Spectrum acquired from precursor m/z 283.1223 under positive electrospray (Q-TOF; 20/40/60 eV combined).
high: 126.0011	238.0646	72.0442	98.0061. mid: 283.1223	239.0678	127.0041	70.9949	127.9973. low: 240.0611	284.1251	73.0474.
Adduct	[M+H]+
Neutral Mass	282.1150
Precursor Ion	C12H19N4O2S+
Fragments	238.0646 C10H12N3O2S+, 126.0011 C5H4NOS+, 98.0061 C4H4NS+, 72.0442 C3H6NO+
Neutral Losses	C2H7N (dimethylamine or ethylamine) to 238.0646
Formula	C12H18N4O2S
Rdbe	6
Groups	amide; urea; piperazine
Smiles	Cc1cc(C(=O)N2CCN(C(=O)N(C)C)CC2)ns1
